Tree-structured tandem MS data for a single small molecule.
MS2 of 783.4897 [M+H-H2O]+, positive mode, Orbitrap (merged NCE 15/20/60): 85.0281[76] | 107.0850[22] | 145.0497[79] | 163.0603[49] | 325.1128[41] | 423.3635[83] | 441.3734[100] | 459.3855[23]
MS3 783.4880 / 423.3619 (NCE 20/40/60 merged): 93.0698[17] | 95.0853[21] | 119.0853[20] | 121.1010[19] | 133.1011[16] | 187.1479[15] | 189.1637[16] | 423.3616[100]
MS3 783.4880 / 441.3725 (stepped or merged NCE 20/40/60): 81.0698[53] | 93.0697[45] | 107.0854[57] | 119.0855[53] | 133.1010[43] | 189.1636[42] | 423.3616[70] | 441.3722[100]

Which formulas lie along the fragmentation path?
C42H71O13+, minus C12H24O12 gives C30H47O+
C42H71O13+, minus C12H22O11 gives C30H49O2+
Candidate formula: C42H72O14
Compound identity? Mogroside II-A
Report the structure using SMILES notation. CC(CCC(OC1OC(CO)C(O)C(O)C1OC1OC(CO)C(O)C(O)C1O)C(C)(C)O)C1CCC2(C)C3CC=C4C(CCC(O)C4(C)C)C3(C)C(O)CC12C
